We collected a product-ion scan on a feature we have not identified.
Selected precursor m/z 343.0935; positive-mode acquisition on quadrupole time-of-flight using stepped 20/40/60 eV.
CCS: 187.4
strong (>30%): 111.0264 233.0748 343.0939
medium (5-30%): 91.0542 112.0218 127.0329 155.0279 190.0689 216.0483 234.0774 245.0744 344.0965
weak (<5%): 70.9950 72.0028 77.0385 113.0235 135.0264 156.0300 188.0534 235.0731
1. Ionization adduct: [M+H]+
2. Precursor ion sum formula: C18H19N2OS2+
3. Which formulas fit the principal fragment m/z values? 233.0748 C12H13N2OS+; 155.0279 C6H7N2OS+; 111.0264 C6H7S+
4. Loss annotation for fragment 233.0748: C6H6S
5. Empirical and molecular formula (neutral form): C18H18N2OS2
6. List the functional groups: amide, benzene ring, thiophene, thiazole
7. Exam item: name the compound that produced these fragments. 2-benzyl-4-methyl-N-[(3-methylthiophen-2-yl)methyl]-1,3-thiazole-5-carboxamide
8. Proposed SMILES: Cc1ccsc1CNC(=O)c1sc(Cc2ccccc2)nc1C
